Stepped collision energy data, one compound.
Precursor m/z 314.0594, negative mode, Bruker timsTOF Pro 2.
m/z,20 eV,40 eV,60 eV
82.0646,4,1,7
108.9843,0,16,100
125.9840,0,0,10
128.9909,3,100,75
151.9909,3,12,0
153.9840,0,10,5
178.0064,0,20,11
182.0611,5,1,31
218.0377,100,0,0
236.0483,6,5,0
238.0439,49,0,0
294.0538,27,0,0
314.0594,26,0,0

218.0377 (C12H9ClNO-) dominates at low energy and 108.9843 (C6H2Cl-) at high energy.
Adduct: [M-H]-
Fragments: 294.0538 C14H13ClNO4-; 238.0439 C12H10ClFNO-; 218.0377 C12H9ClNO-; 178.0064 C9H5ClNO-; 151.9909 C7H3ClNO-; 128.9909 C6H3ClF-; 108.9843 C6H2Cl-
Formula: C14H15ClFNO4
Smiles: COCC1(C(=O)O)CCCN1C(=O)c1ccc(Cl)cc1F
Name: 1-(4-chloro-2-fluorobenzoyl)-2-(methoxymethyl)pyrrolidine-2-carboxylic acid
